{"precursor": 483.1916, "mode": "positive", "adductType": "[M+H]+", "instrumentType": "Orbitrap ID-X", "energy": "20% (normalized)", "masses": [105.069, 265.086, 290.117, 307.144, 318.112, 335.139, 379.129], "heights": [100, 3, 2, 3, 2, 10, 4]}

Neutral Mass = 482.1842
Fragments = 379.129 C21H19N2O5+; 335.139 C20H19N2O3+; 307.144 C19H19N2O2+; 105.069 C8H9+
Formula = C29H26N2O5
Smiles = Cc1noc(-c2ccc(-c3ccc(C4(C(=O)O)CC4)cc3)cc2)c1NC(=O)OC(C)c1ccccc1
